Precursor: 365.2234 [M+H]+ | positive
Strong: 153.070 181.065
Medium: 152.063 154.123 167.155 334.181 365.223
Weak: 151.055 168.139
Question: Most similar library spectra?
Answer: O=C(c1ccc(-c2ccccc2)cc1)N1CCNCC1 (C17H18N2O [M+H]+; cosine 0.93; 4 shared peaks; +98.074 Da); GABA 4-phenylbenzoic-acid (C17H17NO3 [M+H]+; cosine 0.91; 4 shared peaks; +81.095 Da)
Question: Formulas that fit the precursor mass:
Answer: C22H33ClO2 (-2.2 ppm), C23H28N2O2 (+2.9 ppm), C19H34ClFO3 (-5.3 ppm), C16H25FN8O (+7.1 ppm), C16H33N2O5P (+9.4 ppm); 33 CHNOPSFCl formulas within 10 ppm
Question: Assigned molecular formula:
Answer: C23H28N2O2
Question: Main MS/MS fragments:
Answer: 181.065 C13H9O+, 153.070 C12H9+, 152.063 C12H8+
Question: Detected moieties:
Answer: amide, benzene ring
Question: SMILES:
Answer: CNC(=O)CC1(CNC(=O)c2ccccc2-c2ccccc2)CCCCC1
Question: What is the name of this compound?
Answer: N-({1-[(methylcarbamoyl)methyl]cyclohexyl}methyl)-[1,1'-biphenyl]-2-carboxamide
Question: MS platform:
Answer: Bruker timsTOF Pro 2
Question: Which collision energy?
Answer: 20/40/60 eV combined
Question: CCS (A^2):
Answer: 186.7
